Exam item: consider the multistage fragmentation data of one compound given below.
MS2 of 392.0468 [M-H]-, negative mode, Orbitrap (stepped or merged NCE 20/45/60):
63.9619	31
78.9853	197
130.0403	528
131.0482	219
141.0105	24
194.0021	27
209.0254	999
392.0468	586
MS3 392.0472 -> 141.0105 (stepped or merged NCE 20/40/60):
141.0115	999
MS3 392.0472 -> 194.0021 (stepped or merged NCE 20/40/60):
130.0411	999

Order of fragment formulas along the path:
C17H15ClN3O4S- -(C10H9N3O3S)-> C7H6ClO-
C17H15ClN3O4S- -(C8H10N2O2S)-> C9H5ClNO2-
FORMULA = C17H16ClN3O4S
SMILES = Cc1cc(Cl)ccc1OCc1nc(-c2ccc(NS(C)(=O)=O)cc2)no1
